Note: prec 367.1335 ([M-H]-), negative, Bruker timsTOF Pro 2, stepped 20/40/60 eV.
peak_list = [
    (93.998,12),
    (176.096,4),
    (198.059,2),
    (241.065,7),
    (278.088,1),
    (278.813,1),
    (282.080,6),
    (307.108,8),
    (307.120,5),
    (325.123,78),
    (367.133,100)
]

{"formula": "C17H24N2O5S", "fragments": "325.123 C15H21N2O4S-, 282.080 C13H16NO4S-, 241.065 C10H13N2O3S-, 93.998 CH4NO2S-", "smiles": "CNS(=O)(=O)c1cc(C(=O)N2CCC(OC(C)=O)CC2)cc(C)c1C", "name": "1-[3,4-dimethyl-5-(methylsulfamoyl)benzoyl]piperidin-4-yl acetate"}
